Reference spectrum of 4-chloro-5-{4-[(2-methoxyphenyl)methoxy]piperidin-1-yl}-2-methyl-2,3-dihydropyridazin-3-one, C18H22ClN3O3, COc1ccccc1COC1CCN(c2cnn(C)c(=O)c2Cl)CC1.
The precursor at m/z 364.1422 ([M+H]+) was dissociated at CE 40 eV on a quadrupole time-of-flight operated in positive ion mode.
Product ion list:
mz,intensity
91.055,62
93.071,19
121.065,100
164.083,5
172.028,25
186.044,3
192.115,3
198.044,5
226.074,20
242.070,45
244.081,4
364.143,7
Ion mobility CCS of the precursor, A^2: 176.8
